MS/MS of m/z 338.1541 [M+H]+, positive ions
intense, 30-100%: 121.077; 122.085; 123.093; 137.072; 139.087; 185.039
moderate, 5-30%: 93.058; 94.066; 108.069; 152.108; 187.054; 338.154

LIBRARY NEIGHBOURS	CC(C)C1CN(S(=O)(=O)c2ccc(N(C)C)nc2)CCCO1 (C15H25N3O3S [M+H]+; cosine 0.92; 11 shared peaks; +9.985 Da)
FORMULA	C16H23N3O3S
SMILES	O1CC2C(C1)C1(CCC1)CN2S(=O)(=O)c1ccc(N(C)C)nc1
NAME	5-({hexahydrospiro[cyclobutane-1,3'-furo[3,4-b]pyrrol]-1'-yl}sulfonyl)-N,N-dimethylpyridin-2-amine
INSTRUMENT	Bruker timsTOF Pro 2
COLLISION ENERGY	40 eV
CCS	182.2
